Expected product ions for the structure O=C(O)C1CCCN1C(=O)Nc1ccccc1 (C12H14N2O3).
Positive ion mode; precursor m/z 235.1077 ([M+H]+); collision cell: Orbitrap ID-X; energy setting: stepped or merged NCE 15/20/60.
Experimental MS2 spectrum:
70.0649  100% | 92.0493  3% | 94.0650  4% | 95.0490  3% | 116.0705  53% | 189.1026  6% | 235.1085  14%
